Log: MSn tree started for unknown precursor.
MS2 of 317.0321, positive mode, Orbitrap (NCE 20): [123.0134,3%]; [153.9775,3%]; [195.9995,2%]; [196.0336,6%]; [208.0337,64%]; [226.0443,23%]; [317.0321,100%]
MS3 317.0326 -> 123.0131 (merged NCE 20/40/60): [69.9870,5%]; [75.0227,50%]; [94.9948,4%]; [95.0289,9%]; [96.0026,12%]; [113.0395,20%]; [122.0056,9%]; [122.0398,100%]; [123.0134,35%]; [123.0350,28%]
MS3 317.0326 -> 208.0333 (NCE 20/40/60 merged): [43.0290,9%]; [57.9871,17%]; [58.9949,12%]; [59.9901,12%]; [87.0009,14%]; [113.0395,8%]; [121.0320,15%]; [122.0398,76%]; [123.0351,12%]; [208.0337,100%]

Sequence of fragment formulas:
C14H10FN4S2+ -(C5H3NS)-> C9H7FN3S+
ADDUCT	[M+H]+
FORMULA	C14H9FN4S2
SMILES	Fc1ccc(-c2nnc3n2N=C(c2cccs2)CS3)cc1
